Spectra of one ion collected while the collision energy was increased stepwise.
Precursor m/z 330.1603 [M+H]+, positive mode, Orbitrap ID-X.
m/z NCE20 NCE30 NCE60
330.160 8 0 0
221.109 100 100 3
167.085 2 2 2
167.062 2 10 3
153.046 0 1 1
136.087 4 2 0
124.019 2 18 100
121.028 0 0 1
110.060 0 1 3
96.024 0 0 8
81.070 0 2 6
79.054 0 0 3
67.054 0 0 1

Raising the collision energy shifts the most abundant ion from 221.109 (C12H14FN2O+) to 124.019 (C6H3FNO+).
Formula	C18H20FN3O2
Smiles	Cc1cccc(OCC2CCCN(C(=O)c3ccncc3F)C2)n1
